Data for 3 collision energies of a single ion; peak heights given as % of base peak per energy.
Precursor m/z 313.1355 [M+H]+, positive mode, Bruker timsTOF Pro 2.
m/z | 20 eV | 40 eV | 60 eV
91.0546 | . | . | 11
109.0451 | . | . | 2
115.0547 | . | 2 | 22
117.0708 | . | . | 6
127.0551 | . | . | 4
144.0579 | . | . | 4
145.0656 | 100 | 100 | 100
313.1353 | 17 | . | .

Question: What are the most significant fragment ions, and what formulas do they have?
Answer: 115.0547 C9H7+, 91.0546 C7H7+
Question: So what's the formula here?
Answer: C18H17FN2O2
Question: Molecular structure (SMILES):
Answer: CC12CC(NC(=O)N1Cc1ccccc1F)c1ccccc1O2
